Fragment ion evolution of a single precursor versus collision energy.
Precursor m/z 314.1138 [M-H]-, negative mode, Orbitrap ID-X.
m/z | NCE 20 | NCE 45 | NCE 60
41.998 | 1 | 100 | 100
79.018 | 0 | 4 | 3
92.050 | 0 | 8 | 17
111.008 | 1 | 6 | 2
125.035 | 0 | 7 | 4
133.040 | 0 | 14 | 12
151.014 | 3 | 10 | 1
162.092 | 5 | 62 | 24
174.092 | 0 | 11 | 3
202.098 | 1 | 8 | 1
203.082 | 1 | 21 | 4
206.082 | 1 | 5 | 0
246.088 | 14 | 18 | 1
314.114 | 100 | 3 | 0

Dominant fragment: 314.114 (C16H16N3O4-) at low energy, 41.998 (CNO-) at high energy.
{"fragments": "246.088 C12H12N3O3-, 203.082 C11H11N2O2-, 174.092 C11H12NO-, 162.092 C10H12NO-, 133.040 C7H5N2O-, 92.050 C6H6N-, 41.998 CNO-", "formula": "C16H17N3O4", "name": "N-(4-{[2-(2-furoyl)hydrazino]carbonyl}phenyl)butanamide", "smiles": "CCCC(=O)Nc1ccc(C(=O)NNC(=O)c2ccco2)cc1"}
